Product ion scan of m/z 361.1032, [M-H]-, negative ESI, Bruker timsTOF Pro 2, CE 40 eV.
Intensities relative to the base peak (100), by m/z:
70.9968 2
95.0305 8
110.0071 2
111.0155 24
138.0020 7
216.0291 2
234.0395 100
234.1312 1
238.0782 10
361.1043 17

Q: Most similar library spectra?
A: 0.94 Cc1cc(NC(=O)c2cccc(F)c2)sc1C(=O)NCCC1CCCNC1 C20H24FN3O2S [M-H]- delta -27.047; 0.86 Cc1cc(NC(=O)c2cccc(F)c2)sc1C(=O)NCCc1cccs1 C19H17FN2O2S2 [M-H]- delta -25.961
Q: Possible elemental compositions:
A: C18H19FN2O3S (+1.2 ppm), C13H23ClN6S2 (-2.6 ppm), C13H26Cl2FN2O2P (+3.3 ppm), C15H17F3N2O5 (+4.2 ppm), C18H14N6O3 (-6.2 ppm); 118 CHNOPSFCl formulas within 10 ppm
Q: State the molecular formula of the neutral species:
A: C18H19FN2O3S
Q: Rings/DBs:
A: 10
Q: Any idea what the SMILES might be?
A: Cc1cc(NC(=O)c2cccc(F)c2)sc1C(=O)NCC1CCOC1
Q: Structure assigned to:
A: 5-(3-fluorobenzamido)-3-methyl-N-[(oxolan-3-yl)methyl]thiophene-2-carboxamide
